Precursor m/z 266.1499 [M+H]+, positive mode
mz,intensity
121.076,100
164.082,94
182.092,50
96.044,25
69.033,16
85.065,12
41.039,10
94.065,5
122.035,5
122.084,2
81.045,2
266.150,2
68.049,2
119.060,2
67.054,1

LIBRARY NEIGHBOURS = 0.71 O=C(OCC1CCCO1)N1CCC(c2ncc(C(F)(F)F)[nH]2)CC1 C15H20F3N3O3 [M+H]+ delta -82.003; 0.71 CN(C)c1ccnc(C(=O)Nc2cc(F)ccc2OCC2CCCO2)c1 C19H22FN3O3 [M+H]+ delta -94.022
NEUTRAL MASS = 265.1426
CANDIDATE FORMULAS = C13H19N3O3 (-0.1 ppm), C11H21F2N3S (+0.7 ppm), C7H20N7O2P (+3.8 ppm); 5 CHNOPSFCl formulas within 5 ppm
FORMULA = C13H19N3O3
GROUPS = amide, pyrazole
SMILES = O=C(NOC1CCCCO1)C1CCCn2nccc21
INSTRUMENT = Orbitrap ID-X
COLLISION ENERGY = 30% (normalized)
